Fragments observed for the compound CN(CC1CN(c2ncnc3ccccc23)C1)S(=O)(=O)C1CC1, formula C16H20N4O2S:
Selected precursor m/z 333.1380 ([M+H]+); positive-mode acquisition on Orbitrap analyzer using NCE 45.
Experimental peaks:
<pre>
70.0648 <21> C4H8N+
148.0424 <95> C5H10NO2S+
158.0710 <857> C9H8N3+
159.0790 <22> C9H9N3+
169.0759 <126> C11H9N2+
170.0711 <215> C10H8N3+
184.0869 <999> C11H10N3+
185.0947 <296> C11H11N3+
198.1024 <25> C12H12N3+
227.1295 <33> C13H15N4+
333.1387 <179> C16H21N4O2S+
</pre>
